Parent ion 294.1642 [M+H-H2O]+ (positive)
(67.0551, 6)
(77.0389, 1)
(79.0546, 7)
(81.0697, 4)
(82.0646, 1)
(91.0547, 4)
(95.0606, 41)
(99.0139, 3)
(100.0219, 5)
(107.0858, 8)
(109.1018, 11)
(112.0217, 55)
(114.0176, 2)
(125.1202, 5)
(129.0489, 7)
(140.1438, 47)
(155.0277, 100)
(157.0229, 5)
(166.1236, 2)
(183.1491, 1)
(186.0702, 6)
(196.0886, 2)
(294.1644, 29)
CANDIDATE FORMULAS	C8H25N9S2 (+0.2 ppm), C15H25N3O2S (+2.4 ppm), C13H30NO3PS (-2.9 ppm); 24 CHNOPSFCl formulas within 10 ppm
FORMULA	C15H25N3O2S
PRECURSOR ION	C15H24N3OS+
SMILES	CN(CC1(O)CCCCCC1)C(=O)NCCc1nccs1
INSTRUMENT	Bruker timsTOF Pro 2
COLLISION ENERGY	20/40/60 eV combined
CCS	171.3
